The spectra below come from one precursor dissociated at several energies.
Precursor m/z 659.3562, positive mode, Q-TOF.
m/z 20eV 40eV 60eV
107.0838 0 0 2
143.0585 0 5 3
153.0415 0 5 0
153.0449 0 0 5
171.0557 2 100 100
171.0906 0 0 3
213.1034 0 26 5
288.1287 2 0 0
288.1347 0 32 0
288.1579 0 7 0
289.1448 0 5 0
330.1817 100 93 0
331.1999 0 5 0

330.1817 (C18H24N3O3+) is most intense at low collision energy but is overtaken by 171.0557 (C10H7N2O+) at high collision energy.
{"adduct": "[2M+H]+", "fragments": "330.1817 C18H24N3O3+, 288.1347 C15H18N3O3+, 213.1034 C13H13N2O+, 171.0557 C10H7N2O+", "formula": "C18H23N3O3", "smiles": "CC(C)OCC1CN(C(=O)c2ccccc2-c2cn[nH]c2)CCO1"}
